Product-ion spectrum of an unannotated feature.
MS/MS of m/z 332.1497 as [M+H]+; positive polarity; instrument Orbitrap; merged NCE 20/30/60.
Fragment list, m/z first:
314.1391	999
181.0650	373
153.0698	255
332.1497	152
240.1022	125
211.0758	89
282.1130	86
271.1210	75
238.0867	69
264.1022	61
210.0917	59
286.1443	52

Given [M+H]+, one obtains M = 332.1497 - 1.0073 = 331.1424 Da.
5 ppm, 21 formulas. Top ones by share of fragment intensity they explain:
C10H23ClFN5O4 +0.5 ppm, 79%
C11H21N7O3S -0.7 ppm, 65%
C9H23FN5O5P +1.0 ppm, 86%
C18H21NO5 +1.4 ppm, 90%
C13H22ClN5O3 +3.9 ppm, 63%
Fragment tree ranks C18H21NO5 first (+1.4 ppm, RDBE 9).
Fragment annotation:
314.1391 C18H20NO4+, loss of water (H2O)
282.1130 C17H16NO3+, loss of CH6O2
271.1210 C16H17NO3+, loss of C2H5O2
264.1022 C17H14NO2+, loss of CH8O3
240.1022 C15H14NO2+, loss of C3H8O3
238.0867 C15H12NO2+, loss of C3H10O3
211.0758 C14H11O2+, loss of C4H11NO3
210.0917 C14H12NO+, loss of C4H10O4
181.0650 C13H9O+, loss of C5H13NO4
Annotation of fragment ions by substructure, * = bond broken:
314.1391 *C12CN(C)C3CC(OC)C=CC31c1cc3c(cc1CO2)OCO3
282.1130 *C1C=CC23c4cc5c(cc4COC2(*)CN(C)C3C1)OCO5
Chemical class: Amaryllidaceae alkaloids / Tazettine-type amaryllidaceae alkaloids
Taxa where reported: Lycoris radiata, Hippeastrum puniceum, Narcissus tazetta, Ungernia vvedenskyi and others
The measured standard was Tazettine (C18H21NO5), SMILES COC1C=CC23c4cc5c(cc4COC2(O)CN(C)C3C1)OCO5.
